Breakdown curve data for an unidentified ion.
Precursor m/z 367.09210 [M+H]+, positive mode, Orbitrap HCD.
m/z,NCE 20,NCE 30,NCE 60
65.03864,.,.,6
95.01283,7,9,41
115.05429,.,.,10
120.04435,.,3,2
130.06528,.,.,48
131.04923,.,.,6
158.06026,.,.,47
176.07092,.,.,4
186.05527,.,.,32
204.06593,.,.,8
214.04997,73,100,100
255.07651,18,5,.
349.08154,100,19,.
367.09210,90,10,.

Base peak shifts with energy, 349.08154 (C19H13N2O5+) first, then 214.04997 (C12H8NO3+) at the top of the ramp.
Give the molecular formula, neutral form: C19H14N2O6
Superclass/class: Anilides
Resolved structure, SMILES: O=C(Nc1ccc(O)c(C(=O)O)c1)c1cccc(NC(=O)c2ccco2)c1
